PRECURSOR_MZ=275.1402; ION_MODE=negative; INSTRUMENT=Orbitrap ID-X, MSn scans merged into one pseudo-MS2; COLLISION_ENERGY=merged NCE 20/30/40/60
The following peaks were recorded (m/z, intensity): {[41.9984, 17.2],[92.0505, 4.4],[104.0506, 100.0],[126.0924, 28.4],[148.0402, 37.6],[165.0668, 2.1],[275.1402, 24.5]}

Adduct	[M-H]-
Formula	C15H20N2O3
Smiles	O=C(NC(Cc1ccccn1)C(=O)O)C1CCCCC1
